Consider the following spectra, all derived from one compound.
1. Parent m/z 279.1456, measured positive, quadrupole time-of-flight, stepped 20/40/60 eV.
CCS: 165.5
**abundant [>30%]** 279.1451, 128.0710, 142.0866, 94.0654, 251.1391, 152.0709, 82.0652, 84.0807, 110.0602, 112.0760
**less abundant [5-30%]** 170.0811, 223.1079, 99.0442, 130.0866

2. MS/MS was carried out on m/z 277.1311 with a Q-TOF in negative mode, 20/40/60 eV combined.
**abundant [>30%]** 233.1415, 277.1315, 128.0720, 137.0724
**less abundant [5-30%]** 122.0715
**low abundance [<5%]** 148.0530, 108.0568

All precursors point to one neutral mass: 278.1383 from 279.1456 as [M+H]+, 278.1384 from 277.1311 as [M-H]-.
1. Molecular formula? C13H18N4O3
2. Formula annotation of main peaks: from the [M-H]- precursor, 233.1415 C12H17N4O-; 128.0720 C6H10NO2-; 122.0715 C6H8N3-
3. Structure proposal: O=C(O)C1CCCN(C(=O)Cn2cc(C3CC3)nn2)C1
